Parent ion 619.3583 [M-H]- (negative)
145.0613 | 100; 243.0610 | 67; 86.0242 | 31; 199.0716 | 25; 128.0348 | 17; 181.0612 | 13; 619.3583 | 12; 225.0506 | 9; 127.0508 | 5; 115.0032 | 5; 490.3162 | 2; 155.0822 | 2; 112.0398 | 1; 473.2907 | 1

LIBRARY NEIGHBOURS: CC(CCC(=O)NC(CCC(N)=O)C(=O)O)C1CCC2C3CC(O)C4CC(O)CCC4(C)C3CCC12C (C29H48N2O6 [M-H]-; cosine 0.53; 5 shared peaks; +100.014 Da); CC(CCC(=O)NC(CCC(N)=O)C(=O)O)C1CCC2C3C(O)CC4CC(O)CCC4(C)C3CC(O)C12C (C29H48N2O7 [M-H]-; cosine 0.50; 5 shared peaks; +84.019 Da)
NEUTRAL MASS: 620.3673
CANDIDATE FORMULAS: C42H49FO3 (-1.6 ppm), C33H52N2O9 (-2.7 ppm), C30H55ClFN4O4P (+3.6 ppm), C27H54Cl2N10S (+4.0 ppm); 165 CHNOPSFCl formulas within 5 ppm
FORMULA: C33H52N2O9
SMILES: CC(CCC(=O)O)C1CCC2C3CCC4CC(OC(=O)C(CC(=O)O)NC(=O)CCC(N)C(=O)O)CCC4(C)C3CCC12C
NAME: GSTO-IN-2
INSTRUMENT: Orbitrap ID-X
COLLISION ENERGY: NCE 30
